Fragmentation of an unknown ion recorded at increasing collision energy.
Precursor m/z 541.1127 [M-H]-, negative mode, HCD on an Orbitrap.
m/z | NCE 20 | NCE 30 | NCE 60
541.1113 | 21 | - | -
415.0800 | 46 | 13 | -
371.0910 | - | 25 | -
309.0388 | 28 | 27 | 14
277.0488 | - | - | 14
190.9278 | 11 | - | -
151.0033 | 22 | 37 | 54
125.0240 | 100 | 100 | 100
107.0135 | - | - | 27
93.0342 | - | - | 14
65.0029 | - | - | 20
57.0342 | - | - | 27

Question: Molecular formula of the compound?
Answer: C30H22O10
Question: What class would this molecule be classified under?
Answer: Phenylpropanoids and polyketides > Flavonoids > Biflavonoids and polyflavonoids
Question: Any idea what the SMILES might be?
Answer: C1(C2C(=O)c3c(O)cc(O)cc3OC2c2ccc(O)cc2)C(=O)c2c(O)cc(O)cc2OC1c1ccc(O)cc1
Question: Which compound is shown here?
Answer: Chamaejasmine
